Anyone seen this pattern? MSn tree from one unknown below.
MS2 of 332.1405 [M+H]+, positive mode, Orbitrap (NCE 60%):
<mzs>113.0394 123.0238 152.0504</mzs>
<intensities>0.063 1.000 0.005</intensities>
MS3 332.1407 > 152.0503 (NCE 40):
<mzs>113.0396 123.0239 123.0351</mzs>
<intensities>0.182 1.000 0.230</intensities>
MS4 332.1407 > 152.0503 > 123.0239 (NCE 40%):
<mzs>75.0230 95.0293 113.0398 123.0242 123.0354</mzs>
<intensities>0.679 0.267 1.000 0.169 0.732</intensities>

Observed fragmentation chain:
C17H19FN3O3+ -(C9H12N2O2)-> C8H7FNO+ -(CH3N)-> C7H4FO+
- From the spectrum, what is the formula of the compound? C17H18FN3O3
- Structure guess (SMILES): Cc1cc(NC(=O)C2CCN(C(=O)c3ccccc3F)CC2)no1
